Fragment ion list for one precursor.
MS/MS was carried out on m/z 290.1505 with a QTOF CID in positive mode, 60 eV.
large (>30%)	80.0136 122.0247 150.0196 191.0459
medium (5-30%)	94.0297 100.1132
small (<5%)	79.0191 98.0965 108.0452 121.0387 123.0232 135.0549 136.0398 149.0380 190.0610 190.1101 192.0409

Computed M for [M+H]+: 290.1505 - 1.0073 = 289.1432
Mass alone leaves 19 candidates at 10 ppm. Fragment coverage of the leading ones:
C8H19N9OS -0.4 ppm, 100%
C12H20FN3O4 -1.9 ppm, 96%
C15H19N3O3 +2.0 ppm, 99%
C10H20ClN7O +5.0 ppm, 99%
Fragment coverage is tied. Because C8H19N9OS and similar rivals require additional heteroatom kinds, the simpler C15H19N3O3 is chosen (+2.0 ppm; RDBE 8).
What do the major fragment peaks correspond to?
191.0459 C9H7N2O3+, loss of C6H13N
100.1132 C6H14N+, loss of C9H6N2O3
Parts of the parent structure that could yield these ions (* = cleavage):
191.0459 *C(=O)c1c(C)oc2ncn(C)c(=O)c12
100.1132 *N1CCCCCC1
Taken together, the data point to Cc1oc2ncn(C)c(=O)c2c1C(=O)N1CCCCCC1 (C15H19N3O3).
